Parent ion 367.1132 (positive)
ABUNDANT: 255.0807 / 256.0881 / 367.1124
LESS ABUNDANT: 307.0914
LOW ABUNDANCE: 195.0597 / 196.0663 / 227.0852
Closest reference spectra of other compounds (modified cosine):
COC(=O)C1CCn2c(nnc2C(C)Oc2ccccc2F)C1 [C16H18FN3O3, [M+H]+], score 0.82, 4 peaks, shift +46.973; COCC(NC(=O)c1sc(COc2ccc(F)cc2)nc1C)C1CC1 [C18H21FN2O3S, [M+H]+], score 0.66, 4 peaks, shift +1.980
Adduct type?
[M+H]+
Give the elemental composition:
C17H19FN2O4S
Formula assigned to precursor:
C17H20FN2O4S+
Annotate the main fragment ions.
307.0914 C15H16FN2O2S+, 256.0881 C11H16N2O3S+
Rings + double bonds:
9
What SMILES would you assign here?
C(C)(C)(NC(=O)c1sc(COc2ccc(F)cc2)nc1C)C(=O)OC
Which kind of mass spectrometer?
Bruker timsTOF Pro 2
Which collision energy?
20 eV
CCS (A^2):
192.1
